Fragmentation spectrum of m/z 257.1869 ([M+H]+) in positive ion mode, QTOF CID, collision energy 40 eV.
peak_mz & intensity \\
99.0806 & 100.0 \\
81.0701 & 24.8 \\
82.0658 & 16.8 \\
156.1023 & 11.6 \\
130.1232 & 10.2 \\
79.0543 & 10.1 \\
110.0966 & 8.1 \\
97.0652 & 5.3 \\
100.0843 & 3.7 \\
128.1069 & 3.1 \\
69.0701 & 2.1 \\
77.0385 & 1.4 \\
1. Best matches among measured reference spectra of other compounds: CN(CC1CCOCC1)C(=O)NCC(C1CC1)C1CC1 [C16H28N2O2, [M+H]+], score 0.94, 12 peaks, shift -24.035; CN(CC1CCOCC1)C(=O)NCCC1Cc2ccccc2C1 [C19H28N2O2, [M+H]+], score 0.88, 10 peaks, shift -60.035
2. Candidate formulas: C13H24N2O3 (+3.6 ppm), C11H21FN6 (-6.0 ppm), C13H24F4 (-7.0 ppm)
3. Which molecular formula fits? C13H24N2O3
4. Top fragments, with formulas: 156.1023 C8H14NO2+, 130.1232 C7H16NO+, 99.0806 C6H11O+, 82.0658 C5H8N+, 81.0701 C6H9+
5. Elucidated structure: CN(CC1CCOCC1)C(=O)NC1CCOCC1
